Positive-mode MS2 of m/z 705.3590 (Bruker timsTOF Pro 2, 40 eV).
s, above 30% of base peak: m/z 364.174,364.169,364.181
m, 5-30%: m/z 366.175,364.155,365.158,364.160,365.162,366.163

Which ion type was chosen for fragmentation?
[2M+Na]+
Deduce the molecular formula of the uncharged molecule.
C18H23N5O2
Deduce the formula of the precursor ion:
C36H46N10NaO4+
Peak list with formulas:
364.174 C18H23N5NaO2+
